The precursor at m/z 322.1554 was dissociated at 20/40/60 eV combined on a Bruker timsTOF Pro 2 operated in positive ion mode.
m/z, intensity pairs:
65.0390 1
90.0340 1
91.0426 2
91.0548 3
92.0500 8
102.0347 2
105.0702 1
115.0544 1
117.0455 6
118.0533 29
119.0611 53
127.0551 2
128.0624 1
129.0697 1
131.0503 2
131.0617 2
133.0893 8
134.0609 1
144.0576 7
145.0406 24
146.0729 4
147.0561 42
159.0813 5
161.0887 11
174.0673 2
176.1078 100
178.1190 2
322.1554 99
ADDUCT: [M+H]+
FORMULA: C19H19N3O2
GROUPS: amide, methoxy, benzene ring, pyridine, pyrrolidine
SMILES: c1cc(OC)ccc1C1CCCN1C(=O)c1c[nH]c2ncccc12
